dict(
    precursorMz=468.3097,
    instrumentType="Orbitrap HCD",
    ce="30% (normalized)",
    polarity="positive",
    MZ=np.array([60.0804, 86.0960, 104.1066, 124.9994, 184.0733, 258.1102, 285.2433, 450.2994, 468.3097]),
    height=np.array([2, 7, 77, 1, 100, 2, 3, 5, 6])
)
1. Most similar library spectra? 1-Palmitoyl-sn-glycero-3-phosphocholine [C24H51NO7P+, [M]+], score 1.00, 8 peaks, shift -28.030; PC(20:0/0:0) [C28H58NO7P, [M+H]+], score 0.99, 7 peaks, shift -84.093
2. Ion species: [M]+
3. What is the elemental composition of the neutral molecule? C22H47NO7P+
4. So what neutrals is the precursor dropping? H2O (water) to 450.2994, C5H14NO4P (phosphocholine) to 285.2433
5. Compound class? Lipids and lipid-like molecules / Glycerophospholipids
6. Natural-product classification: Fatty acids > Glycerophospholipids
7. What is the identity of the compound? 1-Myristoyl-sn-glycero-3-phosphocholine
8. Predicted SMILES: [N+](C)(C)(C)CCOP(=O)(O)OCC(O)COC(=O)CCCCCCCCCCCCC
9. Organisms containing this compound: Homo sapiens
